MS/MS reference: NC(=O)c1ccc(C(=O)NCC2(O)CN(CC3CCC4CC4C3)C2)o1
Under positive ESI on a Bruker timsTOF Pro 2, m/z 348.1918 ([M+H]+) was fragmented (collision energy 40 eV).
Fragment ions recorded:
# Major, >30%
138.1281 [C9H16N+] 138.0190 [C6H4NO3+] 109.1012 [C8H13+]
# Moderate, 5-30%
207.0771 [C10H11N2O3+] 107.0856 [C8H11+] 100.0755 [C5H10NO+] 79.0543 [C6H7+] 67.0543 [C5H7+]
Collision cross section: 186.7
